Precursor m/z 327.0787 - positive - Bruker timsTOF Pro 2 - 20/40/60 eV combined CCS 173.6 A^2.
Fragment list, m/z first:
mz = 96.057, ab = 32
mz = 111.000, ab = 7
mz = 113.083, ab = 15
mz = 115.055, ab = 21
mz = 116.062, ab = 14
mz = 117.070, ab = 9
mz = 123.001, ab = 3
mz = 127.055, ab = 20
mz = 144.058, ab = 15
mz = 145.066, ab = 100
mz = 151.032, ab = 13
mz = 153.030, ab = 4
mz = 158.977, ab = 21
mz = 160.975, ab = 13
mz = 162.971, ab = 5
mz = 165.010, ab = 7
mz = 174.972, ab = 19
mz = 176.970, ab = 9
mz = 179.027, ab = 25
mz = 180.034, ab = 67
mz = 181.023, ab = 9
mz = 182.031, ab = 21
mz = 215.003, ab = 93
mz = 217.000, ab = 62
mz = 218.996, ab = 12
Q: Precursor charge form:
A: [M+H]+
Q: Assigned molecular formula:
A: C14H16Cl2N4O
Q: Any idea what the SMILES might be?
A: Cn1ncc(CNC2CCCOc3c2ccc(Cl)c3Cl)n1
Q: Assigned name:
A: 8,9-dichloro-N-[(2-methyl-2H-1,2,3-triazol-4-yl)methyl]-2,3,4,5-tetrahydro-1-benzoxepin-5-amine
